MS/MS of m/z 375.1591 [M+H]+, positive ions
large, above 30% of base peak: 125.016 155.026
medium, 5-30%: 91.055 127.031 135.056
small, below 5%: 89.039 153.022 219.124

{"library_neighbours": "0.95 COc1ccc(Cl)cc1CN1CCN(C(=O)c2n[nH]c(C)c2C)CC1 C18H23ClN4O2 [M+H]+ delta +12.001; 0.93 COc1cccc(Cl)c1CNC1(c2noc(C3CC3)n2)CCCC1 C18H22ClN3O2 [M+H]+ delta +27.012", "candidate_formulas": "C10H25ClFN8O2P (+2.0 ppm), C19H23ClN4O2 (+2.3 ppm), C9H24ClFN10OS (-2.6 ppm); 102 CHNOPSFCl formulas within 10 ppm", "formula": "C19H23ClN4O2", "precursor_ion": "C19H24ClN4O2+", "smiles": "COc1ccc(Cl)cc1CN1CCN(C(=O)c2n[nH]c3c2CCC3)CC1", "instrument": "Bruker timsTOF Pro 2", "collision_energy": "40 eV", "ccs": "194.7"}
